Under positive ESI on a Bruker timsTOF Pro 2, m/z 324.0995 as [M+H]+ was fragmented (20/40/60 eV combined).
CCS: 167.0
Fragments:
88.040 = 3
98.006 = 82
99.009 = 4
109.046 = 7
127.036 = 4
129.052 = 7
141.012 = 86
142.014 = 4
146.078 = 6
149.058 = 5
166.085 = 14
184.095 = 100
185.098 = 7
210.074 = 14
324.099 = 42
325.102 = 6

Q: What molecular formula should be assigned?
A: C12H16F3N3O2S
Q: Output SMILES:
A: c1cnc(CNC(=O)N2CCCC(O)(C(F)(F)F)CC2)s1
